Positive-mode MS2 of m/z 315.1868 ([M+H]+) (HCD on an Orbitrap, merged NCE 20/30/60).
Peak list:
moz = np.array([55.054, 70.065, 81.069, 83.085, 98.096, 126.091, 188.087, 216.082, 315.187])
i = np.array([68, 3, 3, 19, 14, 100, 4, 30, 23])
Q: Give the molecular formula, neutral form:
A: C19H23FN2O
Q: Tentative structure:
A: CCn1cc(-c2ccc(F)cc2)cc1C(=O)N1CCCCCC1
Q: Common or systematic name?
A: 1-[1-ETHYL-4-(4-FLUOROPHENYL)-1H-PYRROLE-2-CARBONYL]AZEPANE
